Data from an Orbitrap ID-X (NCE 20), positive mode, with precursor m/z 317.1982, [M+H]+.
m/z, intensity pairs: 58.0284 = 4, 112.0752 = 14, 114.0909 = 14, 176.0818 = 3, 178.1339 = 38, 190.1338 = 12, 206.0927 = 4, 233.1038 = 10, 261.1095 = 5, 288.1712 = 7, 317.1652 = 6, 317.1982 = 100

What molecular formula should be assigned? C17H24N4O2. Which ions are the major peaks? 288.1712 C16H22N3O2+, 190.1338 C11H16N3+, 178.1339 C10H16N3+, 176.0818 C9H10N3O+, 114.0909 C6H12NO+, 58.0284 C2H4NO+. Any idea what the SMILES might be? Cc1ccnc(C2CCN(C(=O)C3(C)CCC(=O)NC3)CC2)n1.
